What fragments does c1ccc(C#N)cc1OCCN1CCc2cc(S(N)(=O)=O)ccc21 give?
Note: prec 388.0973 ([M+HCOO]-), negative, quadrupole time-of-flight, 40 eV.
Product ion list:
dominant, above 30% of base peak: 118.0295 [C7H4NO-],342.0940 [C17H16N3O3S-]. intermediate, 5-30%: 196.0306,197.0424,221.1348,249.1353.
Ion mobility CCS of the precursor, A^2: 265.2
